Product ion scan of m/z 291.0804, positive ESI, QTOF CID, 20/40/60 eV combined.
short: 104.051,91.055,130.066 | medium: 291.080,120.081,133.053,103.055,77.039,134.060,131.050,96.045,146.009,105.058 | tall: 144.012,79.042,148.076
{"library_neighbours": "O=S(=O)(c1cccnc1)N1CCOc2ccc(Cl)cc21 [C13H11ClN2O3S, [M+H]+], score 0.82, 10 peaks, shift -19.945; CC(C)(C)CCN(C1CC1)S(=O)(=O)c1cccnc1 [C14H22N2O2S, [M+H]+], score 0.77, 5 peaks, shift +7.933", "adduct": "[M+H]+", "neutral_mass": "290.0725", "candidate_formulas": "C14H14N2O3S (+2.1 ppm), C11H12F2N2O5 (+5.8 ppm), C16H12F2O3 (-8.0 ppm); 54 CHNOPSFCl formulas within 10 ppm", "formula": "C14H14N2O3S", "fragments": "148.076 C9H10NO+, 144.012 C5H6NO2S+, 133.053 C8H7NO+, 120.081 C8H10N+, 79.042 C5H5N+", "diagnostic_ions": "77.039 = phenyl", "smiles": "CC1COc2ccccc2N1S(=O)(=O)c1cccnc1"}
